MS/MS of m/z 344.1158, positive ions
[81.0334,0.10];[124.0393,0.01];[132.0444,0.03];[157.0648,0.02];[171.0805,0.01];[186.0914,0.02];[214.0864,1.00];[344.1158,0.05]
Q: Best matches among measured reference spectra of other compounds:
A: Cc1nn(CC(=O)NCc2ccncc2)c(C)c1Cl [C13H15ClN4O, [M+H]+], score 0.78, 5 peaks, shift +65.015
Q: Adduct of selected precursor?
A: [M+H]+
Q: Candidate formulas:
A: C18H18ClN3O2 (-0.7 ppm), C9H20ClFN7O2P (-1.0 ppm), C15H21NO6S (-1.3 ppm), C12H18F4N3O2P (+3.6 ppm), C19H13N5O2 (+4.7 ppm); 30 CHNOPSFCl formulas within 5 ppm
Q: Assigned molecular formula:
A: C18H18ClN3O2
Q: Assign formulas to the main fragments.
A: 214.0864 C13H12NO2+, 132.0444 C8H6NO+, 81.0334 C5H5O+
Q: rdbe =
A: 11
Q: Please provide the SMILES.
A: Cc1nn(Cc2ccc(C(=O)NCc3ccccc3)o2)c(C)c1Cl
Q: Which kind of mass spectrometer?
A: Orbitrap ID-X
Q: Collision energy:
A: NCE 15
